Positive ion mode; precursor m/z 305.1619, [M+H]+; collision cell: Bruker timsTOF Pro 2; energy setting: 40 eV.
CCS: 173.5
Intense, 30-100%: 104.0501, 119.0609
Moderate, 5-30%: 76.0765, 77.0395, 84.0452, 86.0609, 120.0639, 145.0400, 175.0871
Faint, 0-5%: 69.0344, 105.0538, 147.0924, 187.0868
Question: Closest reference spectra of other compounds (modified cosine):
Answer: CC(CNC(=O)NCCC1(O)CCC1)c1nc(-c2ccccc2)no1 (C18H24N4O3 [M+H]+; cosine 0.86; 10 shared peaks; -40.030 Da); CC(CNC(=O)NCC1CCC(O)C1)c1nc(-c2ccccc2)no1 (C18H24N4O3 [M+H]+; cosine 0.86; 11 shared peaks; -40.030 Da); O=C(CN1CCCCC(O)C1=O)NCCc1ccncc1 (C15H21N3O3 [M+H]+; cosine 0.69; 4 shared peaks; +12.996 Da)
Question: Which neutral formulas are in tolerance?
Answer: C12H21FN4O4 (-0.2 ppm), C15H20N4O3 (+3.6 ppm), C13H22F2N4S (+4.3 ppm), C14H24O7 (+8.0 ppm); 22 CHNOPSFCl formulas within 10 ppm
Question: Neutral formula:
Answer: C15H20N4O3
Question: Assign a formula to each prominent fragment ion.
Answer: 175.0871 C10H11N2O+; 145.0400 C8H5N2O+; 119.0609 C7H7N2+; 84.0452 C4H6NO+; 76.0765 C3H10NO+
Question: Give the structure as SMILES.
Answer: CC(O)CNC(=O)NCC(C)c1nc(-c2ccccc2)no1
